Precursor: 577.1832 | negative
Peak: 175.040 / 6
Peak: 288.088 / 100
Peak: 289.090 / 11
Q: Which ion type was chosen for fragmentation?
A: [2M-H]-
Q: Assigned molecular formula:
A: C15H15NO5
Q: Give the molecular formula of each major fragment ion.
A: 288.088 C15H14NO5-
Q: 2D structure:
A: Cc1c(C(=O)N2CCOCC2C(=O)O)oc2ccccc12
Q: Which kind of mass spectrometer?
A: Bruker timsTOF Pro 2
Q: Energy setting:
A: 20 eV
Q: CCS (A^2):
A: 226.2
